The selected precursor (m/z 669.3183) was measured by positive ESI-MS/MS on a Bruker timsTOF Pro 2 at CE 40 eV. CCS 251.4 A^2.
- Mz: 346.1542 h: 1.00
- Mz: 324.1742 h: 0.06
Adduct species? [2M+Na]+. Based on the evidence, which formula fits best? C19H21N3O2. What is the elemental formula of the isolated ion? C38H42N6NaO4+. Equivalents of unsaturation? 11.
